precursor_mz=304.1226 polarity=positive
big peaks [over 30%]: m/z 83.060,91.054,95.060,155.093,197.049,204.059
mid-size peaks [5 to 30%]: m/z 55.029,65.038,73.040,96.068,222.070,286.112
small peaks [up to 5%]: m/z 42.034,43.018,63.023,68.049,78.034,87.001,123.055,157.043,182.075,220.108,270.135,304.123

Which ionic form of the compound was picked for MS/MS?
[M+H]+
Formulas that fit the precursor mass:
C14H17N5OS (-0.2 ppm), C11H18FN5O2S (-4.0 ppm), C13H21NO5S (+4.2 ppm), C9H12F3N9 (-4.8 ppm); 20 CHNOPSFCl formulas within 5 ppm
Elemental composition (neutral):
C14H17N5OS
Write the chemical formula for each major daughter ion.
95.060 C5H7N2+, 91.054 C7H7+, 83.060 C4H7N2+
Output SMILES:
Cc1ccn(CC(=O)NNC(=S)NCc2ccccc2)n1
Instrument:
Orbitrap ID-X, MSn scans merged into one pseudo-MS2
Collision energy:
stepped or merged NCE 15/20/40/60
